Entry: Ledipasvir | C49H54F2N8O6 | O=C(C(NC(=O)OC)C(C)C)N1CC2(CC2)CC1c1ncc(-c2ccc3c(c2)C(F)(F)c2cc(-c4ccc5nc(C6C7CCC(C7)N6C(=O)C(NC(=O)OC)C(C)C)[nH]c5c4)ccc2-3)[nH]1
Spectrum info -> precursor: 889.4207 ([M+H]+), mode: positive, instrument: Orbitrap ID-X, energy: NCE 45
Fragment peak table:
strong (>30%): 130.0858 [C6H12NO2+] 96.0803
medium (5-30%): 715.3290 637.2718 480.1995 385.1257 68.0491
